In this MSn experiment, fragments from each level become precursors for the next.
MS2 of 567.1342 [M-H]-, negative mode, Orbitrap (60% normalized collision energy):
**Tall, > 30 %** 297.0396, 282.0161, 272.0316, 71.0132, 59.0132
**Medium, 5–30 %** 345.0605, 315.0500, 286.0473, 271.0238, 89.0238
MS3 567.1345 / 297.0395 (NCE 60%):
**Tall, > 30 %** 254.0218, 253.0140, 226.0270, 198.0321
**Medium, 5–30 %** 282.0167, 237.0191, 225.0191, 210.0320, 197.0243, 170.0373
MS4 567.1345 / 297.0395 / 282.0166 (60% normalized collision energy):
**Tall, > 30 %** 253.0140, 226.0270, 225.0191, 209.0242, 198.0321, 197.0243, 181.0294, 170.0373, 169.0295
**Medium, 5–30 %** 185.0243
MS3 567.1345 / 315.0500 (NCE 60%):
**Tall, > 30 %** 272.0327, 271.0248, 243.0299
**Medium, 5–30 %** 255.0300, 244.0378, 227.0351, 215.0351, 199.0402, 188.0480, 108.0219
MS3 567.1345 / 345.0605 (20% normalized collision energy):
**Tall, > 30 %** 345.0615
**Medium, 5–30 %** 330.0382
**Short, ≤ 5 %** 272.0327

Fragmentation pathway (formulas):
C25H27O15-, minus C9H18O9 gives C16H9O6-, minus CH3 gives C15H6O6-
C25H27O15-, minus C9H16O8 gives C16H11O7-
C25H27O15-, minus C8H14O7 gives C17H13O8-
Formula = C25H28O15
Np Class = Shikimates and Phenylpropanoids / Xanthones
Smiles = COc1cc2c(=O)c3c(O)c(C4OC(CO)C(O)C(O)C4OC4OCC(O)(CO)C4O)c(O)cc3oc2cc1O
Name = Polygalaxanthone XI
